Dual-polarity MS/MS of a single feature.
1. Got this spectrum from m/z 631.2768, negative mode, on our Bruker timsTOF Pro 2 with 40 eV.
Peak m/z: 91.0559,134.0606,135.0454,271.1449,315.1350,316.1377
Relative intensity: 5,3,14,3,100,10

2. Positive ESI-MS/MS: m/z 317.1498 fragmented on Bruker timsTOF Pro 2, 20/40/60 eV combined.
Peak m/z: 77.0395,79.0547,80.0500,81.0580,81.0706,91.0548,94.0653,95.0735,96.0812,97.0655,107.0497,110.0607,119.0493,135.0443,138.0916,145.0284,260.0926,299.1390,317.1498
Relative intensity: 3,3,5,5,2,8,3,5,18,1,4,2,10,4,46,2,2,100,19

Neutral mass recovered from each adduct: 316.1420 from 631.2768 as [2M-H]-; 316.1425 from 317.1498 as [M+H]+.
Formula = C17H20N2O4
Fragments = from the [M+H]+ precursor, 299.1390 C17H19N2O3+, 138.0916 C8H12NO+, 119.0493 C8H7O+, 96.0812 C6H10N+, 91.0548 C7H7+
Smiles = CCC(NC(=O)Cc1ccc(C(=O)O)cc1)c1c(C)noc1C
